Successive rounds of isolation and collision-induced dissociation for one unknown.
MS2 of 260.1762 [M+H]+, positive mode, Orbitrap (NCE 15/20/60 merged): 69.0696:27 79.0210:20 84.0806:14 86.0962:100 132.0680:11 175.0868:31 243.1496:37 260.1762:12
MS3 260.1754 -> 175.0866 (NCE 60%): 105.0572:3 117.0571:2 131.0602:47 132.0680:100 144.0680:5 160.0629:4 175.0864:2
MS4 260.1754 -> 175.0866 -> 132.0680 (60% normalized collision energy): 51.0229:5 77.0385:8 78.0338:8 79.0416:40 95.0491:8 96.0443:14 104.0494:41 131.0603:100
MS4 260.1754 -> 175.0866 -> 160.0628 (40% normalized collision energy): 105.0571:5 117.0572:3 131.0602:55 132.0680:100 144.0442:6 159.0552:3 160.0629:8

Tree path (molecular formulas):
C15H22N3O+ -(C5H11N)-> C10H11N2O+ -(C2H3O)-> C8H8N2+
C15H22N3O+ -(C5H11N)-> C10H11N2O+ -(CH3)-> C9H8N2O+
Formula: C15H21N3O
Class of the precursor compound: Organoheterocyclic compounds > Quinolines and derivatives > Aminoquinolines and derivatives
Write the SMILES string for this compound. COc1cc(NC(C)CCCN)c2ncccc2c1
Which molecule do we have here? Primaquine
